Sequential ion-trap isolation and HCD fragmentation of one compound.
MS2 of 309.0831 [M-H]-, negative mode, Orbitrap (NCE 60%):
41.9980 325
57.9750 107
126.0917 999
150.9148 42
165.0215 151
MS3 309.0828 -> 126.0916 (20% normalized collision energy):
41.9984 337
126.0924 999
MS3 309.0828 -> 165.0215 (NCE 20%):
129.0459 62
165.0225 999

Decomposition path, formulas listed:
C15H18ClN2OS- -(C8H6ClNS)-> C7H12NO-
Formula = C15H19ClN2OS
Smiles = Cc1ccc(NC(=S)NC(=O)C2CCCCC2)cc1Cl
Name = N-[(3-chloro-4-methylphenyl)carbamothioyl]cyclohexanecarboxamide
